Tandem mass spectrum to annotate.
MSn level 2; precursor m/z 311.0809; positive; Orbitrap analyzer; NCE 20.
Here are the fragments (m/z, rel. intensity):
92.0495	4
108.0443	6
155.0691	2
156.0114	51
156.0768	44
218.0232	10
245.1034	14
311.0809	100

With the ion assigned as [M+H]+, the free molecule has mass 311.0809 - 1.0073 = 310.0736.
A 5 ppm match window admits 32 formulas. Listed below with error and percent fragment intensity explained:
C12H14N4O4S +0.2 ppm, 100%
C10H8F2N8O2 -0.7 ppm, 89%
C11H12FN6O2P -2.3 ppm, 89%
C9H15FN4O5S -3.5 ppm, 100%
Parsimony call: C12H14N4O4S (+0.2 ppm, RDBE 8) beats C9H15FN4O5S, which covers the fragments equally but needs more heteroatom kinds.
Fragments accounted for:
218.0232 C6H8N3O4S+, loss of C6H7N
156.0768 C6H10N3O2+, loss of C6H5NO2S
156.0114 C6H6NO2S+, loss of C6H9N3O2
92.0495 C6H6N+, loss of C6H9N3O4S
On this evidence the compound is sulfadimethoxine (C12H14N4O4S), SMILES COc1cc(NS(=O)(=O)c2ccc(N)cc2)nc(OC)n1.
Class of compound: Benzenoids > Benzene and substituted derivatives > Benzenesulfonamides
